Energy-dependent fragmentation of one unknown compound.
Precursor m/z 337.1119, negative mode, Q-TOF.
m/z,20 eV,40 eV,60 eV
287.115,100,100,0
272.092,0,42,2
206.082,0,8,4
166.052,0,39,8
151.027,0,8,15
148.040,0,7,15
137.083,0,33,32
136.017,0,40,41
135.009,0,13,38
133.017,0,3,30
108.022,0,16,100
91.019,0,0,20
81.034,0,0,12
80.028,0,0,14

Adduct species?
[M-H]-
Give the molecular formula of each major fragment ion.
287.115 C14H15N4O3-; 272.092 C13H12N4O3-; 166.052 C8H8NO3-; 148.040 C8H6NO2-; 137.083 C6H9N4-; 91.019 C6H3O-; 81.034 C5H5O-
Empirical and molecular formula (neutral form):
C15H16F2N4O3
Candidate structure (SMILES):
c1(OC(F)F)cc(OC)ccc1C(=O)NC1CCc2ncnn2C1
